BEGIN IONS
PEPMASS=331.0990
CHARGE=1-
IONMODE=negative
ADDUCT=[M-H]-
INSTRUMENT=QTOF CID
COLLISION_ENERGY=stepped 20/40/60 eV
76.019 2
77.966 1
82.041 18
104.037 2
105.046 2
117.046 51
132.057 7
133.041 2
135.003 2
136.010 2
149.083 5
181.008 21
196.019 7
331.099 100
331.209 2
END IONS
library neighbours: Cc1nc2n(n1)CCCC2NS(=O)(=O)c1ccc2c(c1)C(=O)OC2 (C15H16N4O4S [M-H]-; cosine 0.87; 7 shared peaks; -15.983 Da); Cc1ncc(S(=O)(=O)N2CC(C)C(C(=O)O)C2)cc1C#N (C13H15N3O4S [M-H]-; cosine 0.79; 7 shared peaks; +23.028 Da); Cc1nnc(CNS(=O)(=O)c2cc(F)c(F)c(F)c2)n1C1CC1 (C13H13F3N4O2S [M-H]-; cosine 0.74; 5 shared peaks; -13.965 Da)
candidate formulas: C14H16N6O2S (+2.2 ppm), C11H20ClF3N4S (+4.1 ppm), C15H21FO5S (-9.3 ppm); 82 CHNOPSFCl formulas within 10 ppm
formula: C14H16N6O2S
rdbe: 10
groups: nitrile; sulfonamide; pyridine
smiles: C1CC(NS(=O)(=O)c2cnc(C)c(C#N)c2)c2nc(C)nn2C1
name: 5-cyano-6-methyl-N-{2-methyl-5H,6H,7H,8H-[1,2,4]triazolo[1,5-a]pyridin-8-yl}pyridine-3-sulfonamide
